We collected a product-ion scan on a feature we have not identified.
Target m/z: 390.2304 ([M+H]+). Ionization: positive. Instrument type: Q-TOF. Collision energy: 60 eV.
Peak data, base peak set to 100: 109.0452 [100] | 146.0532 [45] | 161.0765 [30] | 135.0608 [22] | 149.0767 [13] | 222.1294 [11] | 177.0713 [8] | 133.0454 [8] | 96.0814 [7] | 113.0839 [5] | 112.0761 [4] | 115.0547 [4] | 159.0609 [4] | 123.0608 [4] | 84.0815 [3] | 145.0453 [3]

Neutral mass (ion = [M+H]+): 390.2304 - 1.0073 = 389.2231 Da.
Note: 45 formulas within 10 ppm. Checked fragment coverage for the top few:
C20H28FN5O2 +1.1 ppm, 100%
C18H27F4N5 +7.4 ppm, 87%
C15H26F3N9 -8.2 ppm, 87%
The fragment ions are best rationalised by C20H28FN5O2 (delta +1.1 ppm, RDBE 9).
Product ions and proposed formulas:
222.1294 C13H17FNO+, loss of C7H12N4O
177.0713 C11H10FO+, loss of C9H19N5O
161.0765 C11H10F+, loss of C9H19N5O2
149.0767 C10H10F+, loss of C10H19N5O2
146.0532 C10H7F+, loss of C10H22N5O2
135.0608 C9H8F+, loss of C11H21N5O2
133.0454 C9H6F+, loss of C11H23N5O2
109.0452 C7H6F+, loss of C13H23N5O2; fluorobenzyl
96.0814 C6H10N+, loss of C14H19FN4O2
Structure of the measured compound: {3-[(4-fluorophenyl)methyl]-1-({1-[(oxan-4-yl)methyl]-1H-1,2,3,4-tetrazol-5-yl}methyl)pyrrolidin-3-yl}methanol, C20H28FN5O2, OCC1(Cc2ccc(F)cc2)CCN(Cc2nnnn2CC2CCOCC2)C1.
